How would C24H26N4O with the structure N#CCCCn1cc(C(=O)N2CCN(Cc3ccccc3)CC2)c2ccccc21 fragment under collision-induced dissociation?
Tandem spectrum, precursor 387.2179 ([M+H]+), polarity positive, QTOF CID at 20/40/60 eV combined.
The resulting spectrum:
faint: 130.0660	143.0376 | moderate: 116.0505	144.0455	387.2189 | intense: 211.0873
